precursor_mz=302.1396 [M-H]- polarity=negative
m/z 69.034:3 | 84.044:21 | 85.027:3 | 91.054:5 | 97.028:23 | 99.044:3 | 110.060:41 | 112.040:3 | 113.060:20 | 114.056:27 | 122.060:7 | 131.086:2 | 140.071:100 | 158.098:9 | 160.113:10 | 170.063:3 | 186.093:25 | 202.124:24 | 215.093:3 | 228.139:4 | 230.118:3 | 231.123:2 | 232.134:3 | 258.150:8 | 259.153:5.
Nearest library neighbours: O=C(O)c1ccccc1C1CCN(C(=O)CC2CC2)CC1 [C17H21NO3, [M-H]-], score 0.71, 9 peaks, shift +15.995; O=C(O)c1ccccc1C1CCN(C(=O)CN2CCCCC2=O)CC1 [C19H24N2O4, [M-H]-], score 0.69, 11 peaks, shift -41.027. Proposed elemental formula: C17H21NO4. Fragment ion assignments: 202.124 C13H16NO-, 186.093 C12H12NO-, 140.071 C7H10NO2-, 114.056 C5H8NO2-, 113.060 C6H9O2-, 110.060 C6H8NO-, 97.028 C5H5O2-, 84.044 C4H6NO-. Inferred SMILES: C1COC(C(=O)N2CCC(c3ccccc3C(=O)O)CC2)C1. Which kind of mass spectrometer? Bruker timsTOF Pro 2. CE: 40 eV. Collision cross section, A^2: 191.6.
